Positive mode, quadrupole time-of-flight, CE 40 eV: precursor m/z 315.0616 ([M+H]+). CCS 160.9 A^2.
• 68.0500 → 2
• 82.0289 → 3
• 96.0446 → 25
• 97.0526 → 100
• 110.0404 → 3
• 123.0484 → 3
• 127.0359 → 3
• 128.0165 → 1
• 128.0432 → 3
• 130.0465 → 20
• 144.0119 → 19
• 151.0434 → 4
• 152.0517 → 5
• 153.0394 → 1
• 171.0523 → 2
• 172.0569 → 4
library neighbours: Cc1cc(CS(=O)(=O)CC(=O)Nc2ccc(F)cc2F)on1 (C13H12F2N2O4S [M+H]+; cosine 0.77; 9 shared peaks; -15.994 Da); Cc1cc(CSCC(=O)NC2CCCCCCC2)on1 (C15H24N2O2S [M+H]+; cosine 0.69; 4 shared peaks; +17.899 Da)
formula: C13H12F2N2O3S
fragments: 172.0569 C8H8F2NO+; 144.0119 C5H6NO2S+; 130.0465 C6H6F2N+; 97.0526 C5H7NO+; 96.0446 C5H6NO+; 82.0289 C4H4NO+
smiles: c1c(F)ccc(NC(=O)CS(=O)Cc2cc(C)no2)c1F
name: N-(2,4-difluorophenyl)-2-[(3-methyl-1,2-oxazol-5-yl)methanesulfinyl]acetamide
